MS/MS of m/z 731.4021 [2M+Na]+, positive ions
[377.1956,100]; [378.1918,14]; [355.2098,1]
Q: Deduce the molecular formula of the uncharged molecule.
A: C20H26N4O2
Q: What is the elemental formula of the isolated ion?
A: C40H52N8NaO4+
Q: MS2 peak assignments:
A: 377.1956 C20H26N4NaO2+
Q: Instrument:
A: Bruker timsTOF Pro 2
Q: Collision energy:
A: 20 eV
Q: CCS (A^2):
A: 270.6
